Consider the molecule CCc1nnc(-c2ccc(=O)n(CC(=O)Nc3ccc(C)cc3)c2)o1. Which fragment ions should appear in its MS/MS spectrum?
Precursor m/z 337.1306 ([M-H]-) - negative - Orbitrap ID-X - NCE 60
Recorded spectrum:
# Abundant (over 30%)
133.040 [C7H5N2O-]	120.045 [C7H6NO-]	119.024 [C6H3N2O-]	158.060	41.998 [CNO-]	132.032 [C7H4N2O-]
